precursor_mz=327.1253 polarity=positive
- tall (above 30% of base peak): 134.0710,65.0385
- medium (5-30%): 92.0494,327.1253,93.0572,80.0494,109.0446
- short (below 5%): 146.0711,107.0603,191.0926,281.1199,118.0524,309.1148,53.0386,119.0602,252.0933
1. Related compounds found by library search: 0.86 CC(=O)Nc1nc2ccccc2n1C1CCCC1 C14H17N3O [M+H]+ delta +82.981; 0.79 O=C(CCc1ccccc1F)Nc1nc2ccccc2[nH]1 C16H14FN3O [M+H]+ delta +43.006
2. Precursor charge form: [M+H]+
3. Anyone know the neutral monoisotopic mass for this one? 326.1179
4. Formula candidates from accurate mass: C8H17F2N8O2P (0.0 ppm), C17H15FN4O2 (+0.4 ppm), C9H17ClF2N8O (-0.5 ppm), C20H14N4O (+3.9 ppm), C16H19FO6 (+4.5 ppm); 27 CHNOPSFCl formulas within 5 ppm
5. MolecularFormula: C17H15FN4O2
6. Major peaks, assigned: 146.0711 C8H8N3+, 134.0710 C7H8N3+, 109.0446 C7H6F+
7. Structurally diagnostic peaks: 109.0446 = fluorobenzyl
8. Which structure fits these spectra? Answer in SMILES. O=C(Cc1ccccc1F)NCC(=O)Nc1nc2ccccc2[nH]1
9. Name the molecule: N-{[(1H-1,3-BENZODIAZOL-2-YL)CARBAMOYL]METHYL}-2-(2-FLUOROPHENYL)ACETAMIDE
10. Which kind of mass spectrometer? Orbitrap ID-X, MSn scans merged into one pseudo-MS2
11. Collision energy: NCE 20/30/40/60 merged
